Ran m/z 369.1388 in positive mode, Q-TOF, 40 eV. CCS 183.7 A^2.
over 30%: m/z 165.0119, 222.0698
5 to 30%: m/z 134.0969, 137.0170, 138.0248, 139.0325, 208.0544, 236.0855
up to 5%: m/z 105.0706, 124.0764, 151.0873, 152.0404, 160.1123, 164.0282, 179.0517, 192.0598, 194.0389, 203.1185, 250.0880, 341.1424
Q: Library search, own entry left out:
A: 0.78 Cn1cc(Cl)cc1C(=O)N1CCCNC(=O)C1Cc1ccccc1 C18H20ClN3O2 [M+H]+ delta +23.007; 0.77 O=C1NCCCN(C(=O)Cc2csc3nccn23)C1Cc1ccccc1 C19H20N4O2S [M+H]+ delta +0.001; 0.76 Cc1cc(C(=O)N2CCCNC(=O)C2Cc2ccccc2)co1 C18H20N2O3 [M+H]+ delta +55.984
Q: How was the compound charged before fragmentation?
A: [M+H]+
Q: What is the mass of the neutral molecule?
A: 368.1307
Q: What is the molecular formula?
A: C19H20N4O2S
Q: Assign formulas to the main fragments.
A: 222.0698 C10H12N3OS+; 165.0119 C7H5N2OS+; 139.0325 C6H7N2S+; 138.0248 C6H6N2S+; 137.0170 C6H5N2S+
Q: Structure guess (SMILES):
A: C1(=O)NCCCN(C(=O)c2sc3nccn3c2C)C1Cc1ccccc1
Q: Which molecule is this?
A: 3-benzyl-4-{3-methylimidazo[2,1-b][1,3]thiazole-2-carbonyl}-1,4-diazepan-2-one
